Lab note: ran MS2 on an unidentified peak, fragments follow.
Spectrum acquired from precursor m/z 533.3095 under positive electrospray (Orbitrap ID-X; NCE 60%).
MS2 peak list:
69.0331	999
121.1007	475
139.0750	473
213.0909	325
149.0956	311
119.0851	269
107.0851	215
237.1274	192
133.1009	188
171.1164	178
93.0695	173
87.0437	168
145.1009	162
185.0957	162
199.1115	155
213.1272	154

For [M+H]+ the neutral molecule weighs 533.3095 - 1.0073 = 532.3022.
Got 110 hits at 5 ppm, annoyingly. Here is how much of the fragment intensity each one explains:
C31H45FO4S -0.1 ppm, 100%
C27H36N10O2 -0.1 ppm, 100%
C29H39F3N4O2 -0.5 ppm, 100%
C30H44O8 -2.6 ppm, 100%
Result: C30H44O8 (-2.6 ppm, RDBE 9). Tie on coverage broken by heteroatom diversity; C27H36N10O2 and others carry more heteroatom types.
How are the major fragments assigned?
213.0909 C14H13O2+, loss of C16H32O6
149.0956 C10H13O+, loss of C20H32O7
139.0750 C8H11O2+, loss of C22H34O6
121.1007 C9H13+, loss of C21H32O8
119.0851 C9H11+, loss of C21H34O8
107.0851 C8H11+, loss of C22H34O8
69.0331 C4H5O+, loss of C26H40O7
Fragment-to-structure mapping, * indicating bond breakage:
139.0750 *C(=O)C(C)CC(=O)CC(*)C
This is Ganoderic Acid G (C30H44O8): CC(CC(=O)CC(C)C1CC(=O)C2(C)C3=C(C(=O)C(O)C12C)C1(C)CCC(O)C(C)(C)C1CC3O)C(=O)O
The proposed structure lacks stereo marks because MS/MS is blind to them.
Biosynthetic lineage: Terpenoids / Triterpenoids / Lanostane, Tirucallane and Euphane triterpenoids
Top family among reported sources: Ganodermataceae
